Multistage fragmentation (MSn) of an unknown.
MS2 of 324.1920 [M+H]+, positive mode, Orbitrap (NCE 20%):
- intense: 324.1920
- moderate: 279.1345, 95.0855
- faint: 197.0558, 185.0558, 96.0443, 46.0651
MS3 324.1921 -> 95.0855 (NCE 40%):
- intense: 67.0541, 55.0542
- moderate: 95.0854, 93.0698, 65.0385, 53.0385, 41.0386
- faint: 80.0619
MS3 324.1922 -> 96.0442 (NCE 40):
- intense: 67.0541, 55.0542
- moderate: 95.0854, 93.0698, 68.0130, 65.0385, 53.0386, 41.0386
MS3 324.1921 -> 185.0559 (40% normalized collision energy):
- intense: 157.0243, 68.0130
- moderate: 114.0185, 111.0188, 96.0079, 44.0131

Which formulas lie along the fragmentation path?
C16H26N3O4+ -(C9H15N3O4)-> C7H11+
C16H26N3O4+ -(C11H20N2O3)-> C5H6NO+
C16H26N3O4+ -(C9H17N)-> C7H9N2O4+
{"formula": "C16H25N3O4", "smiles": "CCOC(=O)c1cc(C(=O)NCC2(CN(C)C)CCCC2)on1"}
